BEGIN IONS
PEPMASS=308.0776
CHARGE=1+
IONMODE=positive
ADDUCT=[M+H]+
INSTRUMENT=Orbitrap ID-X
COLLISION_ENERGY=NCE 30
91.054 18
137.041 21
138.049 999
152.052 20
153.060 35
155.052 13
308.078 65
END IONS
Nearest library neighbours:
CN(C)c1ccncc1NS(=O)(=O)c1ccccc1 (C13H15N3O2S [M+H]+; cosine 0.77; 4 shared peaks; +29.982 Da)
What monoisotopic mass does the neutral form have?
307.0701
Possible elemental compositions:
C11H14FNO8 (-0.1 ppm), C15H17NO2S2 (+0.8 ppm), C12H13ClF3N3O (+1.3 ppm), C8H14F4N3O3P (-1.8 ppm), C9H14ClF4N3O2 (-2.4 ppm); 29 CHNOPSFCl formulas within 5 ppm
Assigned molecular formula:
C15H17NO2S2
Label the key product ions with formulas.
153.060 C8H11NS+
Structure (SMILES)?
c1cc(C)ccc1S(C)=NS(=O)(=O)c1ccc(C)cc1
